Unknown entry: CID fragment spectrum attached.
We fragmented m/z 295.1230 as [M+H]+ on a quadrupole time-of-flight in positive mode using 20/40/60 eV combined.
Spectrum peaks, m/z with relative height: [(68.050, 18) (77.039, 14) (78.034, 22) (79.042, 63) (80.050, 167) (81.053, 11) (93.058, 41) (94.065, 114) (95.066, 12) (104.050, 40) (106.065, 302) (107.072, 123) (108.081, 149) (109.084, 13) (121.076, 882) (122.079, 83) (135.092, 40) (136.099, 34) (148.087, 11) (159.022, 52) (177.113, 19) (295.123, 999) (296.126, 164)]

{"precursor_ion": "C13H19N4O2S+", "formula": "C13H18N4O2S", "groups": "sulfonamide, pyridine, pyrazole", "smiles": "n1cc(S(=O)(=O)N(C)C(C)c2cccnc2)cn1CC"}
